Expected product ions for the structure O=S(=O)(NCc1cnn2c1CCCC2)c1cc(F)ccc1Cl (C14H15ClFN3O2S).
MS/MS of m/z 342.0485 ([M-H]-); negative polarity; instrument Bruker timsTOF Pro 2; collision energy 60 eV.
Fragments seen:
- tall: 77.9654 [NO2S-]	108.0262	144.0014
- medium: 63.9602	118.0404
CCS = 172.8
